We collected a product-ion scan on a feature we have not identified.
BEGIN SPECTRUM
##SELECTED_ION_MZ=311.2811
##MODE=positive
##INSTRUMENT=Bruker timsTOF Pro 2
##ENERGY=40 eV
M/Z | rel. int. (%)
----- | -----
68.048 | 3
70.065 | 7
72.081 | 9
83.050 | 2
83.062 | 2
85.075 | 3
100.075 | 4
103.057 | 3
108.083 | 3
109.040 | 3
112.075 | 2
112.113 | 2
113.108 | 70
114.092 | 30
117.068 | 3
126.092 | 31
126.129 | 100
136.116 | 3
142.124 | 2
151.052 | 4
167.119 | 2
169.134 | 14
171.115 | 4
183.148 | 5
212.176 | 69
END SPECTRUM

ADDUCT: [M+H]+
FORMULA: C17H34N4O
SMILES: CC1CCC(C)N1CCN1CCN(C(=O)C(C)(C)CN)CC1
NAME: 3-amino-1-{4-[2-(2,5-dimethylpyrrolidin-1-yl)ethyl]piperazin-1-yl}-2,2-dimethylpropan-1-one
